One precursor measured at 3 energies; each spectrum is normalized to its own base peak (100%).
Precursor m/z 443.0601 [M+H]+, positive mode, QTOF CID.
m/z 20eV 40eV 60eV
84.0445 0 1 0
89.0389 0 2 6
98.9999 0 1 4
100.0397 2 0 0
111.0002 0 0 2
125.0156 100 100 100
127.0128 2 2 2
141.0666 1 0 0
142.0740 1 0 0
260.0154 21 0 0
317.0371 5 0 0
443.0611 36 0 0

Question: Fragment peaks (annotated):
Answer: 125.0156 C7H6Cl+
Question: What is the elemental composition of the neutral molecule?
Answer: C19H20Cl2N2O4S
Question: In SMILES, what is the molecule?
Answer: CN(Cc1ccc(Cl)cc1)C(=O)C1CN(S(=O)(=O)c2ccccc2Cl)CCO1
